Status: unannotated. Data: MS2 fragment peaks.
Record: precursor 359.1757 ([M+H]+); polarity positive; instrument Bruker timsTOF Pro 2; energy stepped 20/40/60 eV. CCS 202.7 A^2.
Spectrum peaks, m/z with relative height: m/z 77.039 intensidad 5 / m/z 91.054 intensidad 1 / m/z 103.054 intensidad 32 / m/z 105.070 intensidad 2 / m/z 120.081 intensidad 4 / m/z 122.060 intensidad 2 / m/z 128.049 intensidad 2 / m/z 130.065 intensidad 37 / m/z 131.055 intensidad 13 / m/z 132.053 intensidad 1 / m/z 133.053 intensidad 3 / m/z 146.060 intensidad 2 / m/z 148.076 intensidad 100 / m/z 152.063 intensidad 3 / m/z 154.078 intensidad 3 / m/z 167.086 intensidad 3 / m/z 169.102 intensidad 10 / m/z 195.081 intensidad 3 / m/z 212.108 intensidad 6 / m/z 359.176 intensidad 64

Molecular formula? C23H22N2O2. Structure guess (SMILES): Cc1cccc(-c2cccc(C(=O)NC3CCCc4[nH]c(=O)ccc43)c2)c1.
